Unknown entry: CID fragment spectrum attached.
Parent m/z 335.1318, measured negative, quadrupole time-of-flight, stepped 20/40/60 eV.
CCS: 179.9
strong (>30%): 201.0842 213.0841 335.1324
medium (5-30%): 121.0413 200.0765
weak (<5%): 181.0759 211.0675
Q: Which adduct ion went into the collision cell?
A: [M-H]-
Q: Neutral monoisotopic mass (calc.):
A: 336.1386
Q: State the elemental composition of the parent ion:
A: C19H16FN4O-
Q: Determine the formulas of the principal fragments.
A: 213.0841 C13H10FN2-; 201.0842 C12H10FN2-; 121.0413 C6H5N2O-
Q: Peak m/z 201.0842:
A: C12H10FN2-
Q: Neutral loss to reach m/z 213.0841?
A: C6H6N2O
Q: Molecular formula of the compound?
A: C19H17FN4O
Q: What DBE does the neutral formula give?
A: 13
Q: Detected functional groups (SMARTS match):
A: amide, benzene ring, pyridine, pyrrolidine, imidazole, aryl fluoride
Q: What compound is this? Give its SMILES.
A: O=C(c1ccncc1)N1CCCC1c1nc(-c2ccccc2F)c[nH]1
